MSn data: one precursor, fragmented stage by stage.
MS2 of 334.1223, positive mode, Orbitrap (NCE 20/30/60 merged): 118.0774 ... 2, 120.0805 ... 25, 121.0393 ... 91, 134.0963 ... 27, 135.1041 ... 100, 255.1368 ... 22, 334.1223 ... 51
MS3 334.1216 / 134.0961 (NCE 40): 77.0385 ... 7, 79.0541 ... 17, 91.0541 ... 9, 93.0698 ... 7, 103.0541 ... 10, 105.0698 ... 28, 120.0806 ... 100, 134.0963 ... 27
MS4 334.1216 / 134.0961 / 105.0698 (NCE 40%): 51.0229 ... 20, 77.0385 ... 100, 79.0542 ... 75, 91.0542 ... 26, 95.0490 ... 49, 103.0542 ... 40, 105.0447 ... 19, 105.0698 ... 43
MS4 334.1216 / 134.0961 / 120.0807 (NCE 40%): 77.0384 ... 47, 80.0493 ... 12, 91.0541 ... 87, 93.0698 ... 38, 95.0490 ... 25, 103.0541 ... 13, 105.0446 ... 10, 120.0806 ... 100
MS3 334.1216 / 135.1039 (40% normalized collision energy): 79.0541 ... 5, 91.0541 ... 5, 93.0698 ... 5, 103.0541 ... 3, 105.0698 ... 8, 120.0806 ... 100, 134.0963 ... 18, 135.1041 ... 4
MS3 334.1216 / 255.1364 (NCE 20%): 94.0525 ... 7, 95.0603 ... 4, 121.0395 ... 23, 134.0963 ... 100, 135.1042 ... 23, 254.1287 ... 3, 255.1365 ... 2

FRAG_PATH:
C16H20N3O3S+, minus C7H8N2O3S gives C9H12N+, minus CH3N gives C8H9+
C16H20N3O3S+, minus C7H8N2O3S gives C9H12N+, minus CH2 gives C8H10N+
C16H20N3O3S+, minus C7H7N2O3S gives C9H13N+
C16H20N3O3S+, minus CH3O2S gives C15H17N3O+
adduct: [M+H]+
formula: C16H19N3O3S
smiles: Cc1ccc(C)c(N(CC(=O)Nc2cccnc2)S(C)(=O)=O)c1
